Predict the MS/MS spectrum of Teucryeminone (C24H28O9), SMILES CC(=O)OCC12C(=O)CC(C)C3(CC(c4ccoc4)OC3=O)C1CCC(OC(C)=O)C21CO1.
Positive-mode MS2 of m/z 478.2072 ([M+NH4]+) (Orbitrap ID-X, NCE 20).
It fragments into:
abundant:
311.1286 [C19H19O4+]	341.1390 [C20H21O5+]	359.1495 [C20H23O6+]	401.1605 [C22H25O7+]
less abundant:
215.1072 [C14H15O2+]	217.0864 [C13H13O3+]	265.1226	295.1339 [C19H19O3+]	313.1442 [C19H21O4+]	323.1284 [C20H19O4+]	329.1389 [C19H21O5+]	371.1496 [C21H23O6+]
